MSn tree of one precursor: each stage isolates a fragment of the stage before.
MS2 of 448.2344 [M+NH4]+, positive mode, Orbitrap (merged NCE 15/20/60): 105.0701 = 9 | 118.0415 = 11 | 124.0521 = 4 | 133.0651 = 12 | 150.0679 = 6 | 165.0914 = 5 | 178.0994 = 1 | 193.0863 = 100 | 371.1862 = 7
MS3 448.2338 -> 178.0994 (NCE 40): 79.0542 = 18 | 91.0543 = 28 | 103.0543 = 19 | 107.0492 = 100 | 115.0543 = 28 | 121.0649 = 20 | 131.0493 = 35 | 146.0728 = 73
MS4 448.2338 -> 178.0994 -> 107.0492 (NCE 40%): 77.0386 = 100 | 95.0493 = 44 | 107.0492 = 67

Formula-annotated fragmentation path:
C24H34NO7+ -(C13H20NO5)-> C11H14O2+ -(C4H7O)-> C7H7O+
Molecular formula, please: C24H30O7
npclassifier: Shikimates and Phenylpropanoids; Lignans; Neolignans
Any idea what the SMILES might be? C=CCc1cc(OC)c(OC(C)C(OC(C)=O)c2ccc(OC)c(OC)c2)c(OC)c1
Name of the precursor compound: Maceneolignan H
